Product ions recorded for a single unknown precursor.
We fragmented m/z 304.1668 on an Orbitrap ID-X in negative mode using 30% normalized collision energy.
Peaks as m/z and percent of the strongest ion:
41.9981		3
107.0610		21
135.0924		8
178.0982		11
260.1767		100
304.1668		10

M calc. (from [M-H]-): 304.1668 + 1.0073 = 305.1741 Da
Only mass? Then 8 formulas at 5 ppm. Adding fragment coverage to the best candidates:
C16H23N3O3 +0.4 ppm, 100%
C9H23N9OS -1.8 ppm, 30%
C13H24FN3O4 -3.3 ppm, 92%
C10H24N7O2P +3.8 ppm, 100%
Tie-break: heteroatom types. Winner C16H23N3O3 (+0.4 ppm, RDBE 7); runner-up C10H24N7O2P needs more element kinds.
Consistent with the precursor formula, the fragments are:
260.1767 C15H22N3O-, loss of carbon dioxide (CO2)
178.0982 C9H12N3O-, loss of C7H10O2
135.0924 C8H11N2-, loss of C8H11NO3
107.0610 C6H7N2-, loss of C10H15NO3
41.9981 CNO-, loss of C15H22N2O2; cyanate
Portions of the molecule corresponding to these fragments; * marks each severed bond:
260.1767 *CC1CCCCN1C(=O)c1cn(CC)nc1C1CC1
178.0982 *N(*)C(=O)c1cn(CC)nc1C1CC1
135.0924 *c1cn(CC)nc1C1CC1
107.0610 *c1cn(*)nc1C1CC1
ID: CCn1cc(C(=O)N2CCCCC2CC(=O)O)c(C2CC2)n1  FORMULA: C16H23N3O3
